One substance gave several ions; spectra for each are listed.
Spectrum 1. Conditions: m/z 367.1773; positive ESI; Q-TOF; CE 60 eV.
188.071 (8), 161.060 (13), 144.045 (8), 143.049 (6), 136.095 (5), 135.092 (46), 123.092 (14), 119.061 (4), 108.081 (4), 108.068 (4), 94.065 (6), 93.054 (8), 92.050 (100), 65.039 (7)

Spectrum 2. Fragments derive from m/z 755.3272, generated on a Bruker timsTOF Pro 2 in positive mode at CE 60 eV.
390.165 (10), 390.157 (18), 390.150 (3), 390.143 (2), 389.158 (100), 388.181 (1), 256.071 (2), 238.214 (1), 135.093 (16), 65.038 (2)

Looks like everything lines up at 366.1700 from 367.1773 as [M+H]+, 366.1690 from 755.3272 as [2M+Na]+ neutral.
- MolecularFormula: C20H22N4O3
- Assign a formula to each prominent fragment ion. from the [M+H]+ precursor, 188.071 C11H10NO2+, 144.045 C9H6NO+, 135.092 C8H11N2+, 123.092 C7H11N2+, 92.050 C6H6N+
- What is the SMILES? Cc1ccc2c(c1)C(=O)N(C(C)C(=O)NCc1cccnc1N(C)C)C2=O
- Name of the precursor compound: N-{[2-(dimethylamino)pyridin-3-yl]methyl}-2-(5-methyl-1,3-dioxo-2,3-dihydro-1H-isoindol-2-yl)propanamide
